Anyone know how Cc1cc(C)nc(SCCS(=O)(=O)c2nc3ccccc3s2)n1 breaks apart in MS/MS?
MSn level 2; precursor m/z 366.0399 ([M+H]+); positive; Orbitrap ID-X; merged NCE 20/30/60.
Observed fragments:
141.048	100	C6H9N2S+
225.999	84	C9H8NO2S2+
167.064	30	C8H11N2S+
108.081	18
366.040	15	C15H16N3O2S3+
151.009	14
181.973	10	C7H4NOS2+
123.014	9	C6H5NS+
125.071	9
82.065	9
136.022	5	C7H6NS+
152.017	5
